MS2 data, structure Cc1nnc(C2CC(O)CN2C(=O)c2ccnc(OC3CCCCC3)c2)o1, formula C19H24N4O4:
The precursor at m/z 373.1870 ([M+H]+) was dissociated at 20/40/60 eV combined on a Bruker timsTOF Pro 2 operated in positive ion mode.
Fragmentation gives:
66.0339 4 C4H4N+
94.0292 21 C5H4NO+
122.0242 64 C6H4NO2+
143.0611 2 C9H7N2+
161.0712 2 C9H9N2O+
171.0558 5 C10H7N2O+
189.0666 56 C10H9N2O2+
206.0560 3
207.0771 21 C10H11N2O3+
291.1095 100 C13H15N4O4+
373.1878 4 C19H25N4O4+
